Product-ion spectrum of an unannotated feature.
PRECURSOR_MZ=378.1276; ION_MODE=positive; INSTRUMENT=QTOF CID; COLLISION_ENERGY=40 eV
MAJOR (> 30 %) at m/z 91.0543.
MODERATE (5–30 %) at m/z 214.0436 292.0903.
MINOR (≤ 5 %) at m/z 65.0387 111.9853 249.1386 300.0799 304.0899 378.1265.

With [M+H]+ as the ion type, we get M = 378.1276 - 1.0073 = 377.1203.
Elemental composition C21H19N3O2S (+1.4 ppm, RDBE 14), picked from 118 formulas within 10 ppm.
Candidate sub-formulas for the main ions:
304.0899 C18H14N3S+, loss of C3H6O2
292.0903 C17H14N3S+, loss of C4H6O2
214.0436 C11H8N3S+, loss of C10H12O2
111.9853 C4H2NOS+, loss of C17H18N2O
91.0543 C7H7+, loss of C14H13N3O2S; benzyl/tropylium
Assign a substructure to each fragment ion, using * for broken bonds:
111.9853 *C(=O)c1cscn1
91.0543 *Cc1ccccc1
Candidate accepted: CC1CN(C(=O)c2cscn2)c2ccccc2N(Cc2ccccc2)C1=O, C21H19N3O2S.
